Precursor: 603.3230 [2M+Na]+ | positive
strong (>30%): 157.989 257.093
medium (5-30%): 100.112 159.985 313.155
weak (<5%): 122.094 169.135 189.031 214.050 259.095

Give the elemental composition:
C13H26N2O3S
Any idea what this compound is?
1-(1-cyclopropylethyl)-1-methyl-3-[2-(2-methylpropane-2-sulfonyl)ethyl]urea
Proposed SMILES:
CC(C1CC1)N(C)C(=O)NCCS(=O)(=O)C(C)(C)C
Which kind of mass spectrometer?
Bruker timsTOF Pro 2
Which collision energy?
60 eV
CCS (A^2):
238.9
